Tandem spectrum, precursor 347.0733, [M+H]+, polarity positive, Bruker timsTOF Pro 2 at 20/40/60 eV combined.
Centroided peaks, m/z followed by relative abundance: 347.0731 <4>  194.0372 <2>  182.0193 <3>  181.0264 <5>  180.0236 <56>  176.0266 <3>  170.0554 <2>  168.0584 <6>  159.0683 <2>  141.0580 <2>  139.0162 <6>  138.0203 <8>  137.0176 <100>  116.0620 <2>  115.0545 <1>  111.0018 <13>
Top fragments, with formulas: 176.0266 C10H7ClN+; 137.0176 C6H5N2S+. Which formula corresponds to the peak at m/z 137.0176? C6H5N2S+. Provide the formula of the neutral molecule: C16H15ClN4OS. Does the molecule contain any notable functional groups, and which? urea, benzene ring, imidazole, thiazole, aryl chloride. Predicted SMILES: c1cc(Cl)cc2c1CCN(C(=O)NCc1cn3ccsc3n1)C2. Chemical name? 7-chloro-N-({imidazo[2,1-b][1,3]thiazol-6-yl}methyl)-1,2,3,4-tetrahydroisoquinoline-2-carboxamide.
